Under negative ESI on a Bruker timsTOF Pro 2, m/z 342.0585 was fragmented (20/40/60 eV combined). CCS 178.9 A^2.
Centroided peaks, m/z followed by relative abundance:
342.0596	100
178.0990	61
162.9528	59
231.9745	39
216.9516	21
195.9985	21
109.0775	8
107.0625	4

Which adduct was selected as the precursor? [M-H]-. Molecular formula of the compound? C15H16Cl2FN3O. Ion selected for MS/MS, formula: C15H15Cl2FN3O-. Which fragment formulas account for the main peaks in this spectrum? 231.9745 C9H5Cl2FNO-, 216.9516 C8H2Cl2FNO-, 195.9985 C9H4ClFNO-, 178.0990 C9H12N3O-, 162.9528 C6H2Cl2F-. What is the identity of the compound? 4-cyano-N-[1-(2,4-dichloro-5-fluorophenyl)ethyl]piperidine-1-carboxamide. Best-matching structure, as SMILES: CC(NC(=O)N1CCC(C#N)CC1)c1cc(F)c(Cl)cc1Cl.
